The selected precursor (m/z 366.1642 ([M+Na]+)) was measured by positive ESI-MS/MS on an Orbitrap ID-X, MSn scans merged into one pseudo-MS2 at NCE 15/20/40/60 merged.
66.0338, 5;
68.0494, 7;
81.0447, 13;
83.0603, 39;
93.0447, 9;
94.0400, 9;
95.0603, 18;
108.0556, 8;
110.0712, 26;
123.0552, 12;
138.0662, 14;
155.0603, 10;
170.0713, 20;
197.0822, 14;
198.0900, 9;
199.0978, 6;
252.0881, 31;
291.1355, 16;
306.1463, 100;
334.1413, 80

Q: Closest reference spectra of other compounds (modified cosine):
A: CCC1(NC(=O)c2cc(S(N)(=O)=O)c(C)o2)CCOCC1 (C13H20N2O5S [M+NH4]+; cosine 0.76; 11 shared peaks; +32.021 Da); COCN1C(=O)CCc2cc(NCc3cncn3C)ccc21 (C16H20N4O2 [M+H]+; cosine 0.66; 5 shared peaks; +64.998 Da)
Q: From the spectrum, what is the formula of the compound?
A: C16H21N7O2
Q: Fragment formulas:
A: 252.0881 C13H10N5O+; 138.0662 C6H8N3O+; 110.0712 C5H8N3+; 95.0603 C5H7N2+; 83.0603 C4H7N2+
